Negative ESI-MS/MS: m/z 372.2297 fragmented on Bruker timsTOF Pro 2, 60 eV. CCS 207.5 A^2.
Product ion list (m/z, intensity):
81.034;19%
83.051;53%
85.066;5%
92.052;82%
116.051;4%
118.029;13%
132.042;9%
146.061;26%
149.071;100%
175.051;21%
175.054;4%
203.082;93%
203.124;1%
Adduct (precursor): [M-H]-. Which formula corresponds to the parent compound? C21H31N3O3. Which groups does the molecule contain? amide, tertiary amine, benzene ring, piperidine. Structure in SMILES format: CNC(=O)c1cccc(NC(=O)C(C)N2CCC(OC3CCCC3)CC2)c1.
